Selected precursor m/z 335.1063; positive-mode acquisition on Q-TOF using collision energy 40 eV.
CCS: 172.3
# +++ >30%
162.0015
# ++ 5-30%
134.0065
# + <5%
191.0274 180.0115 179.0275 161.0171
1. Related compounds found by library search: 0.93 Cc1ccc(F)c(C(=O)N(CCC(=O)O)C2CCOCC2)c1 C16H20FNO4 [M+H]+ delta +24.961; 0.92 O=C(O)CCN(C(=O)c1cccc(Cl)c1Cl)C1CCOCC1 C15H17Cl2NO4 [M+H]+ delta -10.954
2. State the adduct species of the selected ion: [M+H]+
3. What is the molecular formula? C16H18N2O4S
4. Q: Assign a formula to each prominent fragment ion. 162.0015 C8H4NOS+, 134.0065 C7H4NS+
5. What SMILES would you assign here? O=C(O)CCN(C(=O)c1cccc2scnc12)C1CCOCC1
